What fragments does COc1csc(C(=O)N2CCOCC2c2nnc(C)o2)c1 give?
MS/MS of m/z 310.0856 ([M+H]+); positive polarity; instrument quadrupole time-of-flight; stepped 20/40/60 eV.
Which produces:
141.0008: 100% / 97.9823: 25% / 142.9975: 6% / 226.0533: 4% / 69.9873: 4% / 68.9795: 3% / 113.0054: 2%
CCS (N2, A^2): 168.3
